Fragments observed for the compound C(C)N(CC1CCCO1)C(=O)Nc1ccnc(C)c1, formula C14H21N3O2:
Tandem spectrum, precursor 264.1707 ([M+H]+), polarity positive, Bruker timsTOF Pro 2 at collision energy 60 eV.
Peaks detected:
135.056: 1.00
119.025: 0.13
134.048: 0.10
107.061: 0.05
80.051: 0.05
83.051: 0.04
92.051: 0.03
99.069: 0.03
